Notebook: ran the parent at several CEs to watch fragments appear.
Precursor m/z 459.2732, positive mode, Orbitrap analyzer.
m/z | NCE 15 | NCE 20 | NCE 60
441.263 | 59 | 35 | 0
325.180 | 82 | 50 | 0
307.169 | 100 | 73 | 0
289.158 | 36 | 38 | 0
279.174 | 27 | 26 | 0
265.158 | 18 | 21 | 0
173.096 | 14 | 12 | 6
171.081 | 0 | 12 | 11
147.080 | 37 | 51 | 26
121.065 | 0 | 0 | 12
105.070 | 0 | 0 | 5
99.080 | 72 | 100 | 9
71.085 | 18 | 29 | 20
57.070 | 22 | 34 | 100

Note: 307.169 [C21H23O2+] is the top peak at low CE, replaced by 57.070 [C4H9+] once the energy is high.
Ion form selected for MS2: [M+H]+. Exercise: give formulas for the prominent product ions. 441.263 C27H37O5+, 325.180 C21H25O3+, 307.169 C21H23O2+, 289.158 C21H21O+, 279.174 C20H23O+, 265.158 C19H21O+, 173.096 C12H13O+, 171.081 C12H11O+. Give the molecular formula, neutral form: C27H38O6. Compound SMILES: CC(C)(C)CC(=O)OCC(=O)C1(O)CCC2C3CCC4=CC(=O)C=CC4(C)C3C(O)CC21C. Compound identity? prednisolone tebutate.
